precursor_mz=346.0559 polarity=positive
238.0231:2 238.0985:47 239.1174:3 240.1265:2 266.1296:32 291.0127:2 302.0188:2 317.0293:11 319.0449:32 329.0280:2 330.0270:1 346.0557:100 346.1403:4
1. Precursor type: [M+H]+
2. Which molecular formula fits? C16H16BrN3O
3. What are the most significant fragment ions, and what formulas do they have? 317.0293 C15H14BrN2O+, 266.1296 C16H16N3O+, 238.0985 C14H12N3O+
4. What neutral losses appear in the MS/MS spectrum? BrH (hydrogen bromide) to 266.1296
5. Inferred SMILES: CCc1cc(Br)cc2c1N(C(=O)c1cncnc1)CCC2
6. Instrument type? Bruker timsTOF Pro 2
7. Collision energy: 20 eV
8. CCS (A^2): 245.9
